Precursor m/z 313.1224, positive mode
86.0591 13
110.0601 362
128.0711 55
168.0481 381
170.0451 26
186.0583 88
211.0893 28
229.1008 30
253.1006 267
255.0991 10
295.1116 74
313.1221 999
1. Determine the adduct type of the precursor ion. [M+H]+
2. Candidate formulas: C22H16O2 (+0.3 ppm), C14H20N2O4S (+2.4 ppm), C18H12N6 (+8.9 ppm); 49 CHNOPSFCl formulas within 10 ppm
3. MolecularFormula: C14H20N2O4S
4. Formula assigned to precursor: C14H21N2O4S+
5. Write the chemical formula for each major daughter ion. 295.1116 C14H19N2O3S+, 253.1006 C12H17N2O2S+, 168.0481 C8H10NOS+, 128.0711 C6H10NO2+, 110.0601 C6H8NO+
6. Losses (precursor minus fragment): H2O (water) to 295.1116, C2H4O2 (acetic acid) to 253.1006
7. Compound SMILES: CC(C)Cc1nc(C(=O)N2CCOC(CC(=O)O)C2)cs1
8. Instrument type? Bruker timsTOF Pro 2
9. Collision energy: 20 eV
10. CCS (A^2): 171.7
